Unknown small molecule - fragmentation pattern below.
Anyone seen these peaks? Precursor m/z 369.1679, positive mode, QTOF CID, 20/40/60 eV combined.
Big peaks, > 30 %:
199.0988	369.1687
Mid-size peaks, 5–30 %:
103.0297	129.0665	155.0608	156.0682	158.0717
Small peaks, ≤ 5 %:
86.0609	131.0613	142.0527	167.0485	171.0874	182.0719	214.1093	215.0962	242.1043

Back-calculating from [M+H]+, 369.1679 - 1.0073 yields a neutral mass of 368.1606 Da.
We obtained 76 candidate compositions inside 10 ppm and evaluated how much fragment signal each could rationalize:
C15H21FN6O4 -0.6 ppm, 96%
C16H25N4O4P -2.0 ppm, 96%
C18H20N6O3 +2.5 ppm, 99%
C10H24N8O5S +4.3 ppm, 92%
C18H20F4N4 -4.9 ppm, 91%
Fragment-based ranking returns C18H20N6O3; error = +2.5 ppm, RDBE = 12.
Explaining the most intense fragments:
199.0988 C11H11N4+, loss of C7H10N2O3
158.0717 C9H8N3+, loss of C9H13N3O3
156.0682 C10H8N2+, loss of C8H13N4O3
155.0608 C10H7N2+, loss of C8H14N4O3
86.0609 C4H8NO+, loss of C14H13N5O2
Output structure CC(=O)N1CC(O)CC1c1nc(-c2ccc(-n3nc(C)cc3C)nc2)no1, formula C18H20N6O3.
